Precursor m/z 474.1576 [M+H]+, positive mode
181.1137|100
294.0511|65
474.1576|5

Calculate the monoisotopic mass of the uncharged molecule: 473.1497
Possible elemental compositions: C23H28ClF3NO2P (+1.0 ppm), C23H22F3N5OS (+1.3 ppm), C19H31Cl2F2N3O2S (+4.5 ppm); 146 CHNOPSFCl formulas within 5 ppm
Formula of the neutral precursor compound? C23H22F3N5OS
SMILES: CCc1nc2sc(C(c3ccc(F)c(F)c3)N3CCN(c4ccc(F)cc4)CC3)c(O)n2n1
Instrument: Orbitrap ID-X
Which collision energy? NCE 20
